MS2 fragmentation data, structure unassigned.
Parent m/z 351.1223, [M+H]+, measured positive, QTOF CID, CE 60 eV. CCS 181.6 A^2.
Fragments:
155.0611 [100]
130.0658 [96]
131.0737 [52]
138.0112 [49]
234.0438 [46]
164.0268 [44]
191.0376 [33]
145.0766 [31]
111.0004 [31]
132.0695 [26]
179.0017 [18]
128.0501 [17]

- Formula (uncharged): C16H19ClN4O3
- Rings/DBs: 9
- What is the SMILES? Cc1cn(-c2ccccc2Cl)nc1NC(=O)NC1(CO)CCOC1
